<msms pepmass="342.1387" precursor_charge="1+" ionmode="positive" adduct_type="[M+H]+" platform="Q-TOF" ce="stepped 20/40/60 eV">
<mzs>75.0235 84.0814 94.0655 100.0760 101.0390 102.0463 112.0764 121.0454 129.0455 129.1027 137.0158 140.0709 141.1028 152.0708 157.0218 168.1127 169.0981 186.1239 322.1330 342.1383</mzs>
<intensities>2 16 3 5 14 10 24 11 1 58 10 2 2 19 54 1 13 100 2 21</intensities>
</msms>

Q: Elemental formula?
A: C16H21ClFN3O2
Q: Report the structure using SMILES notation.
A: CC(NCC(=O)N1CCCC(C(N)=O)C1)c1ccc(F)c(Cl)c1
